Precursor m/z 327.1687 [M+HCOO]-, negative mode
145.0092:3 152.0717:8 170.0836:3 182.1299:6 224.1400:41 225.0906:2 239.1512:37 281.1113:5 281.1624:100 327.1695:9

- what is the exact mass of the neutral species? 282.1692
- Formula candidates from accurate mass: C10H23FN4O4 (+0.6 ppm), C13H22N4O3 (+4.6 ppm), C13H22F4N2 (-5.0 ppm), C10H26N4O3S (-7.3 ppm), C18H22N2O (-9.6 ppm); 12 CHNOPSFCl formulas within 10 ppm
- What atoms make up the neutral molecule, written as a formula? C13H22N4O3
- Formula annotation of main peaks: 281.1624 C13H21N4O3-; 239.1512 C11H19N4O2-; 224.1400 C11H18N3O2-
- Losses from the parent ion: CH2O2 (formic acid from the adduct) to 281.1624
- Give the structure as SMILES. CNC(=O)NC1CN(C(=O)C2CCCN(C(C)=O)C2)C1
- Instrument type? Bruker timsTOF Pro 2
- Collision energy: 20 eV
- Collision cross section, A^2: 179.4
